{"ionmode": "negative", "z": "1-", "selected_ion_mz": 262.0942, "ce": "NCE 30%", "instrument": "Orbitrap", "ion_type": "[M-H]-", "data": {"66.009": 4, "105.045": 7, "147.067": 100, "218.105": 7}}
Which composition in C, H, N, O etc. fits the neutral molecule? C11H13N5O3. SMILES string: Cc1cc(C)n2nc(C(=O)N(C)CC(=O)O)nc2n1.
